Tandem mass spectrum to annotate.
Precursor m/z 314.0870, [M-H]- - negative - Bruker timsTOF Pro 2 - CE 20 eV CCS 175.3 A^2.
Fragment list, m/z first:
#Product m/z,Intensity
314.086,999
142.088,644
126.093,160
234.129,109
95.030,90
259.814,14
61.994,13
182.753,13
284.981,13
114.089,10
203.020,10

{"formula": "C14H18FNO4S", "smiles": "O=C(O)C1CCC(NS(=O)(=O)Cc2cccc(F)c2)CC1", "name": "4-[(3-fluorophenyl)methanesulfonamido]cyclohexane-1-carboxylic acid"}
